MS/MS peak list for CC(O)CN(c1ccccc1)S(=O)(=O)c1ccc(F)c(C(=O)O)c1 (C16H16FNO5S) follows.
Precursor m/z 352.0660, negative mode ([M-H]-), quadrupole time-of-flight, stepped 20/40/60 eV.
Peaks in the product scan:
91.042 = 6, 92.051 = 16, 93.036 = 15, 111.026 = 4, 174.986 = 7, 186.073 = 6, 250.036 = 100
CCS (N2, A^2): 174.3
